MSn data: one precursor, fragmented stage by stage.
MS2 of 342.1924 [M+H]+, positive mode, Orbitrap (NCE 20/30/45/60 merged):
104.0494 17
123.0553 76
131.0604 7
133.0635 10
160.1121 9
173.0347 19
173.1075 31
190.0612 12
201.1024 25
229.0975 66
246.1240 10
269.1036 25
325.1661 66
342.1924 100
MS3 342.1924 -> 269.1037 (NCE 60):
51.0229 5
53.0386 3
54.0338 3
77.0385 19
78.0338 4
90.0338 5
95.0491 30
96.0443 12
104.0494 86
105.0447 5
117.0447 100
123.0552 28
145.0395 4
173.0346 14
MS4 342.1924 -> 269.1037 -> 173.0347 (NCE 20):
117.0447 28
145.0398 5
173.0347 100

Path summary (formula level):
C18H24N5O2+ -(C4H11N)-> C14H13N4O2+ -(C5H8N2)-> C9H5N2O2+
1. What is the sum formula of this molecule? C18H23N5O2
2. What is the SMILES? Cc1cc(C(=O)Nc2ccc(C(N)=O)c(N3CCCCC3)c2)n(C)n1
